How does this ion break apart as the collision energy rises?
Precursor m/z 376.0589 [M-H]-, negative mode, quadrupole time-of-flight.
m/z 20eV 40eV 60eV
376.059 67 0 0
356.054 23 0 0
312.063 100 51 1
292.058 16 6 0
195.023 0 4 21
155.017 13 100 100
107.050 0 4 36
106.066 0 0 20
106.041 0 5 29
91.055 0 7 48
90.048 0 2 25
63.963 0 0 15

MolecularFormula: C14H14F3N3O4S
So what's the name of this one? 2-methyl-4-{[5-methyl-1-(2,2,2-trifluoroethyl)-1H-pyrazol-3-yl]sulfamoyl}benzoic acid
2D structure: Cc1cc(S(=O)(=O)Nc2cc(C)n(CC(F)(F)F)n2)ccc1C(=O)O
